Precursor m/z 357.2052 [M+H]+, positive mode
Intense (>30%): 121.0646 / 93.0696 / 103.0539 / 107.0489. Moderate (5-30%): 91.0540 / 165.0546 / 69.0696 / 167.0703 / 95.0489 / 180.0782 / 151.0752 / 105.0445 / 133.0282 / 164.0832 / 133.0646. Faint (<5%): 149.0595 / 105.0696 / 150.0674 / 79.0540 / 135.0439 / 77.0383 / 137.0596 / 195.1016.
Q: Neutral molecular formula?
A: C22H28O4
Q: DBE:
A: 9
Q: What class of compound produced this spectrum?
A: Phenylpropanoids and polyketides > Stilbenes
Q: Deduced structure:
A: c1(OC)cc(CCc2ccc(OCC=C(C)C)cc2)cc(OC)c1OC
Q: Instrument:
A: Orbitrap ID-X
Q: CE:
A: NCE 60
